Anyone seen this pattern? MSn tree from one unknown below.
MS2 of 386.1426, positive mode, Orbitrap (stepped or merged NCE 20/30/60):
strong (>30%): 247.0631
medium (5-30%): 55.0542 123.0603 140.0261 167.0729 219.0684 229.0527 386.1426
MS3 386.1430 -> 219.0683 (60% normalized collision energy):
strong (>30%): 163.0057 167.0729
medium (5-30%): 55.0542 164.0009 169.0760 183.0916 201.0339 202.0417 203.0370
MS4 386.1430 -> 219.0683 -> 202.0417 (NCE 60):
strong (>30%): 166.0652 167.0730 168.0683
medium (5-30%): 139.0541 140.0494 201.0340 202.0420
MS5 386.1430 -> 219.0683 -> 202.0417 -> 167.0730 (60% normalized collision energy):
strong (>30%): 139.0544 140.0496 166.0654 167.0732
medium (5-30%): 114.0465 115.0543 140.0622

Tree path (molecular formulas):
C21H22ClFN3O+ -(C9H10FNO)-> C12H12ClN2+ -(H3N)-> C12H9ClN+ -(Cl)-> C12H9N+
{"adduct": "[M+H]+", "formula": "C21H21ClFN3O", "smiles": "N#Cc1cc(Cl)ccc1N1CCC(C(=O)NCCc2ccccc2F)CC1"}
